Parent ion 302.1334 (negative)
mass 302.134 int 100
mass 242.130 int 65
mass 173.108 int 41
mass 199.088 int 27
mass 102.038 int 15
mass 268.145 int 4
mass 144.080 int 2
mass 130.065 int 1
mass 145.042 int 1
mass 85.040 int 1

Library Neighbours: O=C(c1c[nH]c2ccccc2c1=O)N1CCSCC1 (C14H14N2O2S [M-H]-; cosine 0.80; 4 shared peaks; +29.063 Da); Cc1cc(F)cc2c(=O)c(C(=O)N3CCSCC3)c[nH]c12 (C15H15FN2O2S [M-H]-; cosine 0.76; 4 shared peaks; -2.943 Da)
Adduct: [M-H]-
Formula: C16H21N3OS
Precursor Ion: C16H20N3OS-
Fragments: 268.145 C16H18N3O-; 242.130 C14H16N3O-; 199.088 C12H11N2O-; 173.108 C11H13N2-; 102.038 C4H8NS-
Rdbe: 8
Groups: urea; thioether; benzene ring; indole
Smiles: C(=O)(NCCc1c[nH]c2cccc(C)c12)N1CCSCC1
Instrument: Bruker timsTOF Pro 2
Collision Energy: stepped 20/40/60 eV
Ccs: 168.6
